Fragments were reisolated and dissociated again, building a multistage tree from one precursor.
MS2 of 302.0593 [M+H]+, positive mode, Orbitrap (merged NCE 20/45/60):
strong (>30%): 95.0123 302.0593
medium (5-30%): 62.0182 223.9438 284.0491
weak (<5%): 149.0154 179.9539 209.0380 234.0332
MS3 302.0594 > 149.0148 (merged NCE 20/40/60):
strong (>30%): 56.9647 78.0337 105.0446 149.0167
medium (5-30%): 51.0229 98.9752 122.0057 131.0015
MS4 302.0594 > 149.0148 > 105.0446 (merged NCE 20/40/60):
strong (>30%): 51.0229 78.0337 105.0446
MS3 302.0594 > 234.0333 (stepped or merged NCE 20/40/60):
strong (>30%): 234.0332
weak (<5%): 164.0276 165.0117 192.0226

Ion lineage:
C14H12N3O3S+ -(C4H4O)-> C10H8N3O2S+
{"formula": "C14H11N3O3S", "smiles": "CC(=O)Nc1ccc2nc(NC(=O)c3ccco3)sc2c1"}
